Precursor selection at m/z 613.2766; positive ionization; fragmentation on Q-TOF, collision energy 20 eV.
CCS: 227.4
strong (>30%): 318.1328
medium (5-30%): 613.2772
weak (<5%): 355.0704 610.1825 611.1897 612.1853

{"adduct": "[2M+Na]+", "formula": "C16H17N5O", "precursor_ion": "C32H34N10NaO2+", "fragments": "318.1328 C16H17N5NaO+"}
